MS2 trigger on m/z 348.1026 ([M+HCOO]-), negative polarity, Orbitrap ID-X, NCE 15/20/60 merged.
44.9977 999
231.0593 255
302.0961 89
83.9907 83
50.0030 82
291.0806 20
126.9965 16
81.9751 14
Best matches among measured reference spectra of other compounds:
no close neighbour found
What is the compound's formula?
C15H17N3O2S
Q: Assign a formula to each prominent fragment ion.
302.0961 C15H16N3O2S-; 231.0593 C12H11N2OS-; 83.9907 C3H2NS-; 50.0030 C3N-
SMILES:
CCNC(=O)c1nc(C(=O)NCCc2ccccc2)cs1
Proposed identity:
N2-ETHYL-N4-(2-PHENYLETHYL)-1,3-THIAZOLE-2,4-DICARBOXAMIDE
